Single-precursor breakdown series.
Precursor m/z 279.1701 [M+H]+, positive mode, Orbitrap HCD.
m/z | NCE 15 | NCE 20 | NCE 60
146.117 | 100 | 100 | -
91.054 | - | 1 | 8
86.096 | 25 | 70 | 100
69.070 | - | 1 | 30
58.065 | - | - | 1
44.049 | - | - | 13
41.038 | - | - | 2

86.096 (C5H12N+) becomes the base peak at high energy, while 146.117 (C7H16NO2+) holds that role at low energy.
Question: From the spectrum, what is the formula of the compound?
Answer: C15H22N2O3
Question: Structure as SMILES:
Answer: CCC(C)C(NC(=O)NCc1ccccc1)C(=O)OC
